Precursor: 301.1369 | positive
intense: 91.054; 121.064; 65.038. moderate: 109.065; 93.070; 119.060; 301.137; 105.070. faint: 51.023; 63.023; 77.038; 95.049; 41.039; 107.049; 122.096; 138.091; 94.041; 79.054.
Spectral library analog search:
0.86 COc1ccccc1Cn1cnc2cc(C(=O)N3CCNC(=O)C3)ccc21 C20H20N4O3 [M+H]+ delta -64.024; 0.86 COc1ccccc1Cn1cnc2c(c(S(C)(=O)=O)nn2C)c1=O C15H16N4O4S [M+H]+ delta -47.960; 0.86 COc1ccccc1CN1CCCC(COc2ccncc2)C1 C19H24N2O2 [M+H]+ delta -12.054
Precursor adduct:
[M+H]+
Formula:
C17H20N2OS
Formula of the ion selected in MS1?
C17H21N2OS+
What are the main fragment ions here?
121.064 C8H9O+; 109.065 C7H9O+; 93.070 C7H9+; 91.054 C7H7+; 65.038 C5H5+
Annotation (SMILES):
COc1ccccc1CNC(=S)NCCc1ccccc1
Instrument:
Orbitrap ID-X, MSn scans merged into one pseudo-MS2
Which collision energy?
NCE 20/30/40/60 merged
